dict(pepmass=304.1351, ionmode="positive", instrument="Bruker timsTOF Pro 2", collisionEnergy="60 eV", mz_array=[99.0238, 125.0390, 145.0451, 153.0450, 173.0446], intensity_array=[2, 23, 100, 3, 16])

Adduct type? [M+H]+
Write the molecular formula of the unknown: C17H18FNO3
Proposed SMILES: COC1CC(CO)N(C(=O)c2ccc(F)c3ccccc23)C1
